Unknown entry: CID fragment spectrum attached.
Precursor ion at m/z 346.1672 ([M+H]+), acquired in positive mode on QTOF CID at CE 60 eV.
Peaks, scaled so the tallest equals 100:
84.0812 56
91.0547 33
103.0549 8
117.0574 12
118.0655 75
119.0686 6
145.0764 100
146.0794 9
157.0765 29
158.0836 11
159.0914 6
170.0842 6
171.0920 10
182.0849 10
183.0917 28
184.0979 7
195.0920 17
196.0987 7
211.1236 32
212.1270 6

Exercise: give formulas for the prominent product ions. 145.0764 C9H9N2+; 118.0655 C8H8N+; 84.0812 C5H10N+. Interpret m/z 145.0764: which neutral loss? C11H11N3O. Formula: C20H19N5O. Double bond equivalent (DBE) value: 14. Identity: 5-[2-(4-phenyl-1H-imidazol-2-yl)piperidine-1-carbonyl]-1H-pyrrole-3-carbonitrile. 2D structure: N#Cc1c[nH]c(C(=O)N2CCCCC2c2nc(-c3ccccc3)c[nH]2)c1.
